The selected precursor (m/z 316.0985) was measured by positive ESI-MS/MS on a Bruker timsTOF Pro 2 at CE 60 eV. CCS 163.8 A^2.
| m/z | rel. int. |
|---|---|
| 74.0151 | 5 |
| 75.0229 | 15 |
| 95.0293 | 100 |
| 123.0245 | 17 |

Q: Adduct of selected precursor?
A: [M+H]+
Q: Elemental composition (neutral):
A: C17H14FNO4
Q: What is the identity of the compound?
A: methyl 4-(3-fluorobenzoyl)-3,4-dihydro-2H-1,4-benzoxazine-2-carboxylate
Q: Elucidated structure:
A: COC(=O)C1CN(C(=O)c2cccc(F)c2)c2ccccc2O1
